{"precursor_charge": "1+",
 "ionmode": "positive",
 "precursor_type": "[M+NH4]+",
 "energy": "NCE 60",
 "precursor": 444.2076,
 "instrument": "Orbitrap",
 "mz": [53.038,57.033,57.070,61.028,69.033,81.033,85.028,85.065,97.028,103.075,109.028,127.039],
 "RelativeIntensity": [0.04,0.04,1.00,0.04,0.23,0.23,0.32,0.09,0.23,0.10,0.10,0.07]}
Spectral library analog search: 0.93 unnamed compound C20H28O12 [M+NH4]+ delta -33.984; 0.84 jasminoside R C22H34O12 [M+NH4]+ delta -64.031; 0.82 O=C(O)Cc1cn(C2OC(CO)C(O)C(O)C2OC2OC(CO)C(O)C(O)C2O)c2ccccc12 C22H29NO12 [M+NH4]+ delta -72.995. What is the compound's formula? C17H30O12.
